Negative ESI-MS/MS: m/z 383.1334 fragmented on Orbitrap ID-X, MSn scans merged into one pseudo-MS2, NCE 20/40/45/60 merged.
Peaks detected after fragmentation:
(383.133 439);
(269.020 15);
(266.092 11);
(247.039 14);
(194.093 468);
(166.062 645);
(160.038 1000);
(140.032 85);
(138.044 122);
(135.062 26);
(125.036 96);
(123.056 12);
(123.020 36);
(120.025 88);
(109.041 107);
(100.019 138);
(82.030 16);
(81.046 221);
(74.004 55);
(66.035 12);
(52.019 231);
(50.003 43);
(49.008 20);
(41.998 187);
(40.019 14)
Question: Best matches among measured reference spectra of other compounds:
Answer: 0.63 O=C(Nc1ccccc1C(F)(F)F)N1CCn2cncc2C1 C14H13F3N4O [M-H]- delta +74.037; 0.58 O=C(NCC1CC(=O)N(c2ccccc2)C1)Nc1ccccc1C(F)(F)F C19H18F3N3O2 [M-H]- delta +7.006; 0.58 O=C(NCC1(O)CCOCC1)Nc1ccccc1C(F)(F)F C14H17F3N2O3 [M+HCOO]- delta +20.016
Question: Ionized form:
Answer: [M-H]-
Question: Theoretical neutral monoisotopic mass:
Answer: 384.1409
Question: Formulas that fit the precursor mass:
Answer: C13H24F4O8 (-0.1 ppm), C17H19F3N4O3 (-0.6 ppm), C12H23ClF2N8S (-4.2 ppm); 63 CHNOPSFCl formulas within 5 ppm
Question: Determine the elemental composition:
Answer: C17H19F3N4O3
Question: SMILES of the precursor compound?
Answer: CN1C(=O)NC2(CCN(CC(=O)Nc3ccccc3C(F)(F)F)CC2)C1=O
